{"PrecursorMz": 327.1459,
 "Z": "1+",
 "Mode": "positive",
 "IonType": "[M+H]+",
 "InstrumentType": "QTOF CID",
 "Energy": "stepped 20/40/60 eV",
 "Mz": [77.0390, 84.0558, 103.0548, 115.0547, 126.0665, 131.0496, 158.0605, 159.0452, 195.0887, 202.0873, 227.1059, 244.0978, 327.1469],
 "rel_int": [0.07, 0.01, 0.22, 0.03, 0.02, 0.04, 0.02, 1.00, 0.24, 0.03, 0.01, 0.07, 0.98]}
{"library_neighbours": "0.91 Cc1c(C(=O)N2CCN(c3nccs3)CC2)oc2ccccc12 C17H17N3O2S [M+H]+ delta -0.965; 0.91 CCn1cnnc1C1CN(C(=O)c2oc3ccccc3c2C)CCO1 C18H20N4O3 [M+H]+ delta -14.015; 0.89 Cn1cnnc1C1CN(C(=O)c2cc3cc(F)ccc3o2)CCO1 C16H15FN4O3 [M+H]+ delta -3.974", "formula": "C17H18N4O3", "fragments": "244.0978 C14H14NO3+, 202.0873 C12H12NO2+, 195.0887 C8H11N4O2+, 159.0452 C10H7O2+, 131.0496 C9H7O+, 103.0548 C8H7+, 77.0390 C6H5+", "diagnostic_ions": "77.0390 = phenyl", "rdbe": "11", "groups": "amide, benzene ring, morpholine, furan", "smiles": "Cc1c(C(=O)N2CCOC(c3nncn3C)C2)oc2ccccc12"}
